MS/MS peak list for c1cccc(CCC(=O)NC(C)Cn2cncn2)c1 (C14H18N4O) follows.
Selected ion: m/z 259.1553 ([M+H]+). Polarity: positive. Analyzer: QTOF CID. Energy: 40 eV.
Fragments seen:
190.124 -> I=54 (C12H16NO+); 132.082 -> I=23 (C9H10N+); 105.071 -> I=65 (C8H9+); 103.055 -> I=4 (C8H7+); 99.069 -> I=4; 91.055 -> I=100 (C7H7+)
79.056 -> I=3 (C6H7+); 77.040 -> I=2 (C6H5+)
